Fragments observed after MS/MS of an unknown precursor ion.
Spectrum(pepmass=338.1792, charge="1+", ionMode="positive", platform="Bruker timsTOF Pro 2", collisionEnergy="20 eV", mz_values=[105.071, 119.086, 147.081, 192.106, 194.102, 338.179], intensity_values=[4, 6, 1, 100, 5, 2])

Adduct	[M+H]+
Formula	C18H27NO3S
Name	N-(2-methanesulfonylcyclohexyl)-N-methyl-3-(4-methylphenyl)propanamide
Smiles	Cc1ccc(CCC(=O)N(C)C2CCCCC2S(C)(=O)=O)cc1
